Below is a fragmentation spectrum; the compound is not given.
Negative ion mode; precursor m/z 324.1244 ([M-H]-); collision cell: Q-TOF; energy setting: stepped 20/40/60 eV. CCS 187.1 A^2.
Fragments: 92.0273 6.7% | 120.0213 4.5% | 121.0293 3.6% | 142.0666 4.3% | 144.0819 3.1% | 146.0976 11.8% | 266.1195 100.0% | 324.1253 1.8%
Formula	C19H19NO4
Smiles	C1CCc2c(C)cccc2N1C(=O)c1ccc(OCC(=O)O)cc1
